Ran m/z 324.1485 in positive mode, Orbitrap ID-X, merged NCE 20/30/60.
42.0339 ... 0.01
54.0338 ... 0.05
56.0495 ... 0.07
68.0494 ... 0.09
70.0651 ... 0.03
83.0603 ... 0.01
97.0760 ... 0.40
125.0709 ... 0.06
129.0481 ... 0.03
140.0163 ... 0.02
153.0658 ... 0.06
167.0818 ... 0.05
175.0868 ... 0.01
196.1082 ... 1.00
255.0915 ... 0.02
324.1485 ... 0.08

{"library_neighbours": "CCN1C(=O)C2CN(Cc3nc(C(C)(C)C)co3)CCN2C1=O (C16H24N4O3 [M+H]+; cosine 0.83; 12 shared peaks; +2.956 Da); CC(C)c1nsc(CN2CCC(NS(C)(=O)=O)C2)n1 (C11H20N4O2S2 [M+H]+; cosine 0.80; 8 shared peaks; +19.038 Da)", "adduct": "[M+H]+", "formula": "C14H21N5O2S", "precursor_ion": "C14H22N5O2S+", "groups": "imide, tertiary amine, urea, piperazine", "smiles": "CCN1C(=O)C2CN(Cc3nc(C(C)C)ns3)CCN2C1=O"}
